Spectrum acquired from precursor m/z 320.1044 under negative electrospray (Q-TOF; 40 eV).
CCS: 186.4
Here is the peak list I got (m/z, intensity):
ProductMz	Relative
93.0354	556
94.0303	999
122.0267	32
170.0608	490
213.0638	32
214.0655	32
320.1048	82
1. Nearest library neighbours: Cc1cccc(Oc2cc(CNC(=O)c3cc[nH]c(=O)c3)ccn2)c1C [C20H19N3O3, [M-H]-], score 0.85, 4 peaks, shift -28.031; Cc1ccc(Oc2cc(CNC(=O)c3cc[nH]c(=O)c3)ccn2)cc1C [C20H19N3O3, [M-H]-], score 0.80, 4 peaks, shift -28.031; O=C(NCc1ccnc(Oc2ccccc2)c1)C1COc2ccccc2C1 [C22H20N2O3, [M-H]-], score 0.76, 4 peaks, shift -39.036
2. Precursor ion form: [M-H]-
3. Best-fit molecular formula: C18H15N3O3
4. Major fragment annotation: 170.0608 C11H8NO-; 94.0303 C5H4NO-; 93.0354 C6H5O-
5. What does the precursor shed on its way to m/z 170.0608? C7H6N2O2
6. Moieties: amide; benzene ring; pyridine
7. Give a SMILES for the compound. O=C(NCc1ccnc(Oc2ccccc2)c1)c1cc[nH]c(=O)c1
